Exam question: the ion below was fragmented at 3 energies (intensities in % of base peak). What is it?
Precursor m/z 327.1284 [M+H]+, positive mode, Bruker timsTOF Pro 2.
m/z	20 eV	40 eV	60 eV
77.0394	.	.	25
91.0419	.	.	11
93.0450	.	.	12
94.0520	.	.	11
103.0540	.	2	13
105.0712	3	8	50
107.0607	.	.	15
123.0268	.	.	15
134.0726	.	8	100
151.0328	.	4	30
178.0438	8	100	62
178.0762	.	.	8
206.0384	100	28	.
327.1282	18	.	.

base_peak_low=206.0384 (C9H8N3OS+); base_peak_high=134.0726 (C7H8N3+)
Fragments	206.0384 C9H8N3OS+, 178.0438 C8H8N3S+, 151.0328 C7H7N2S+, 134.0726 C7H8N3+, 107.0607 C6H7N2+, 105.0712 C8H9+, 103.0540 C8H7+, 91.0419 C6H5N+
Formula	C17H18N4OS
Smiles	Cc1cccc(CNC(=O)CSc2nnc(C)c(C)c2C#N)c1
